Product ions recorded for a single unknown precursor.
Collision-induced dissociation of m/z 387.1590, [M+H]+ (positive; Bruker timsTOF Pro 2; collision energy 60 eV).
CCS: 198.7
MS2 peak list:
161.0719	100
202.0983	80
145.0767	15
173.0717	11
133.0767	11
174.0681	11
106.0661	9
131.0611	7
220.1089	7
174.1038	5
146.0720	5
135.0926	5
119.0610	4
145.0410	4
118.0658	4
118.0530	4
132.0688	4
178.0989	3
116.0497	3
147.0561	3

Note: [M+H]+ assumed; M = 387.1590 - 1.0073 = 386.1517 Da.
Note: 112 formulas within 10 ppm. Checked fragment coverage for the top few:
C13H23ClN10S +0.2 ppm, 100%
C15H20F2N6O4 +0.8 ppm, 100%
C17H26N2O6S +1.5 ppm, 100%
C20H23ClN4O2 +2.0 ppm, 100%
Coverage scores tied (C20H23ClN4O2, C13H23ClN10S); formula set to C20H23ClN4O2 (+2.0 ppm, RDBE 11).
Explained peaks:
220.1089 C11H14N3O2+, loss of C9H10ClN
202.0983 C11H12N3O+, loss of C9H12ClNO
173.0717 C10H9N2O+, loss of C10H15ClN2O
146.0720 C8H8N3+, loss of C12H16ClNO2
145.0767 C9H9N2+, loss of C11H15ClN2O2
135.0926 C8H11N2+, loss of C12H13ClN2O2
133.0767 C8H9N2+, loss of C12H15ClN2O2
131.0611 C8H7N2+, loss of C12H17ClN2O2
106.0661 C7H8N+, loss of C13H16ClN3O2
Give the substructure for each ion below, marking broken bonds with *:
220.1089 *C(=O)c1cnn2c1CC(CNC(C)=O)CC2
202.0983 *C1CCn2ncc(C(=O)NC3CC3*)c2C1
146.0720 *NCC1CCn2ncc(*)c2C1
135.0926 *CC1CCn2ncc(*)c2C1
Confirmed: C1C(NC(=O)c2cnn3c2CC(CNC(C)=O)CC3)C1c1ccc(Cl)cc1 (C20H23ClN4O2).
